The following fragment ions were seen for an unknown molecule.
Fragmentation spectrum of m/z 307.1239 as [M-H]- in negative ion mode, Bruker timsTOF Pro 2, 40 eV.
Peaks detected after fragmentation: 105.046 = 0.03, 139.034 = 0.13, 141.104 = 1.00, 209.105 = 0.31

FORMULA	C14H20N4O2S
SMILES	NC(=O)CC1CCN(C(=O)Nc2nc(C3CC3)cs2)CC1
